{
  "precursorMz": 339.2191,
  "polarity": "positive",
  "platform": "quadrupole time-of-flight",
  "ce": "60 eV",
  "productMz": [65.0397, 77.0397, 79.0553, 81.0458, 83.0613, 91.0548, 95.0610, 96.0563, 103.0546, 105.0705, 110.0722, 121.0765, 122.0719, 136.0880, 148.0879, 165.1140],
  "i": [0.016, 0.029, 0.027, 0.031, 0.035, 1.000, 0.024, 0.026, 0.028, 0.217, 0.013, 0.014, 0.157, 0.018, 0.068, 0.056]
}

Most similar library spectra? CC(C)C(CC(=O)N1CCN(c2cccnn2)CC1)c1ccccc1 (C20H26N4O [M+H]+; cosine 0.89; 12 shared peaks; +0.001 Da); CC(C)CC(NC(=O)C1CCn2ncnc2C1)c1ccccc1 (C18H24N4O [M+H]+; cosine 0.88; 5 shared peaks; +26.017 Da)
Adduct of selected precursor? [M+H]+
Candidate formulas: C17H27FN4O2 (+0.1 ppm), C14H28F2N4O3 (-3.3 ppm), C20H26N4O (+3.4 ppm), C20H34S2 (+4.8 ppm); 24 CHNOPSFCl formulas within 10 ppm
What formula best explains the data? C20H26N4O
Can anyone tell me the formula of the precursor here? C20H27N4O+
Diagnostic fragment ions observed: 91.0548 = benzyl/tropylium; 77.0397 = phenyl
Canonical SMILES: CC(C)C(Cc1ccccc1)C(=O)N1CCN(c2cccnn2)CC1
